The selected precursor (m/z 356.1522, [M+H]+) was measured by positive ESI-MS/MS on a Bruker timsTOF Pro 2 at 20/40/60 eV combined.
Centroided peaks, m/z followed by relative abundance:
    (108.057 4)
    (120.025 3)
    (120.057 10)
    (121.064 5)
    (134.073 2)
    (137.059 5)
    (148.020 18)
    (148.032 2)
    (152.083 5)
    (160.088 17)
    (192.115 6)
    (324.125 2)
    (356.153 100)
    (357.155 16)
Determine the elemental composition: C18H18FN5O2
Structural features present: amide; methoxy; aniline nitrogen; nitrile; benzene ring; pyrrolidine; pyrimidine
Top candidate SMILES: c1c(C(=O)NCC2CC(OC)CN2c2ccncn2)ccc(F)c1C#N
Any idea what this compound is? 3-cyano-4-fluoro-N-{[(2R,4R)-4-methoxy-1-(pyrimidin-4-yl)pyrrolidin-2-yl]methyl}benzamide
